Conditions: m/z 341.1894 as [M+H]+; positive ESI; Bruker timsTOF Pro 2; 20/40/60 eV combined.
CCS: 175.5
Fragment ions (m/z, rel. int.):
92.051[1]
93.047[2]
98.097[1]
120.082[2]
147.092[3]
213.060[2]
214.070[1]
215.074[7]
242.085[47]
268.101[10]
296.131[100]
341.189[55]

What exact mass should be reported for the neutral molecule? 340.1812. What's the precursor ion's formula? C18H22FN6+. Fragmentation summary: 296.131 C16H15FN5+, 268.101 C14H11FN5+, 242.085 C12H9FN5+, 215.074 C11H8FN4+. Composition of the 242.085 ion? C12H9FN5+. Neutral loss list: C2H7N (dimethylamine or ethylamine) to 296.131. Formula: C18H21FN6. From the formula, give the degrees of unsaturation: 11. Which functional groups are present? tertiary amine, aniline nitrogen, benzene ring, piperidine, aryl fluoride. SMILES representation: CN(C)C1CCCN(c2ccc3nnc(-c4ccccc4F)n3n2)C1.
